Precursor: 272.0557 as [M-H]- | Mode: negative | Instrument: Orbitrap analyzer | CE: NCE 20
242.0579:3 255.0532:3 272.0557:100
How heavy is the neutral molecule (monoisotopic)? 273.0637. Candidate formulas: C7H14ClF2N5S (+1.2 ppm), C14H11NO5 (-2.7 ppm), C8H20NO3PS2 (+2.8 ppm), C6H13ClFN5O4 (-3.8 ppm), C7H16FN3O3S2 (+4.6 ppm); 12 CHNOPSFCl formulas within 5 ppm. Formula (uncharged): C14H11NO5. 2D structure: Oc1cc(C(=O)c2ccc(C)cc2)cc([N+](=O)[O-])c1O. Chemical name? Tolcapone.
